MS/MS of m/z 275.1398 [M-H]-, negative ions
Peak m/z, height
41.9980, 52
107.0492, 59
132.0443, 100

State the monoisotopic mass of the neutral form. 276.1474
Q: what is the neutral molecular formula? C15H20N2O3
Substructures: amide; phenol; benzene ring; piperidine
SMILES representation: CNC(=O)C1CCCCN1C(=O)c1ccc(C)c(O)c1
Instrument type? Orbitrap ID-X
Which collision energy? NCE 60%
